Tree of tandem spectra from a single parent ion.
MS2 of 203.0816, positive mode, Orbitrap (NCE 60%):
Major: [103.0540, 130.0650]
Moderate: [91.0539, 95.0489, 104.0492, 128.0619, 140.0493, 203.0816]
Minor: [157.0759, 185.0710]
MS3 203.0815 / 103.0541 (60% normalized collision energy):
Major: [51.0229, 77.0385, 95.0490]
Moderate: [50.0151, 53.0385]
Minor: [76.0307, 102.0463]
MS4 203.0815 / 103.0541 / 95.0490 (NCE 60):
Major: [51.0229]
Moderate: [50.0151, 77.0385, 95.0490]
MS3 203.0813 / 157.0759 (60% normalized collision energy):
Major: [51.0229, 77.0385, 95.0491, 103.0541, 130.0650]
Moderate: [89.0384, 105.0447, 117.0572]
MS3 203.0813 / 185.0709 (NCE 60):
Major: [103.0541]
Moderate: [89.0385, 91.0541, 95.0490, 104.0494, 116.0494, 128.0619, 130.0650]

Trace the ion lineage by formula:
C11H11N2O2+, minus CH2O2 gives C10H9N2+
C11H11N2O2+, minus H2O gives C11H9N2O+
Precursor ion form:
[M+H]+
Assigned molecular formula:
C11H10N2O2
Compound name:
4-methyl-3-phenyl-1H-pyrazole-5-carboxylic acid
Propose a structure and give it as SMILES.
Cc1c(-c2ccccc2)n[nH]c1C(=O)O
